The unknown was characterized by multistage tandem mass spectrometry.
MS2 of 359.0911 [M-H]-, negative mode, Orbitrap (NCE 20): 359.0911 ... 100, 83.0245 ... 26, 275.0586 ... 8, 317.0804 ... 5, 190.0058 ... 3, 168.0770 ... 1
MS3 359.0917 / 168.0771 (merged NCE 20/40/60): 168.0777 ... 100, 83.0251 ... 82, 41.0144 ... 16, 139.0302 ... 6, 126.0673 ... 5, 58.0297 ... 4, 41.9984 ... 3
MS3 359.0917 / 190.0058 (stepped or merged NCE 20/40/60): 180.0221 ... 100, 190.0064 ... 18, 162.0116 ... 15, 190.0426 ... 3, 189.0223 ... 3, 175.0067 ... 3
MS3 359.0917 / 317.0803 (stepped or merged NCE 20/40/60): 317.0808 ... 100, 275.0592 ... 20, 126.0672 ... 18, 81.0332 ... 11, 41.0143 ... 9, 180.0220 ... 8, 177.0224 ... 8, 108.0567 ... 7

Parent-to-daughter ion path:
C17H16ClN4O3-, minus C10H6ClNO gives C7H10N3O2-
C17H16ClN4O3-, minus C7H11N3O2 gives C10H5ClNO-
C17H16ClN4O3-, minus C2H2O gives C15H14ClN4O2-
So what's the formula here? C17H17ClN4O3. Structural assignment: Cc1nc(C2CN(C(=O)Cc3c[nH]c4ccc(Cl)cc34)CCO2)no1.
